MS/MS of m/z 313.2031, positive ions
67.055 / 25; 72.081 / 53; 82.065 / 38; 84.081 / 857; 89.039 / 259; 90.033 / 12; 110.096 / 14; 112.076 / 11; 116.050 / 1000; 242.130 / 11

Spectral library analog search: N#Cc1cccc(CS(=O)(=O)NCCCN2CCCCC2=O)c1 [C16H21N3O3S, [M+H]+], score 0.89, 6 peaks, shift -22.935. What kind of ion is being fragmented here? [M+H]+. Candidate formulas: C10H26ClFN8 (+1.7 ppm), C18H24N4O (+2.6 ppm), C8H25FN10S (-3.3 ppm), C11H21FN10 (+7.5 ppm), C15H30F2O2S (+7.6 ppm); 19 CHNOPSFCl formulas within 10 ppm. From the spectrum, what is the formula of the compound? C18H24N4O. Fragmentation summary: 116.050 C8H6N+; 89.039 C7H5+; 84.081 C5H10N+. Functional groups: tertiary amine, nitrile, urea, benzene ring, pyrrolidine. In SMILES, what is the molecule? N#Cc1cccc(CNC(=O)N2CCCC2CN2CCCC2)c1. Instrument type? Bruker timsTOF Pro 2. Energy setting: 60 eV. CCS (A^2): 175.5.
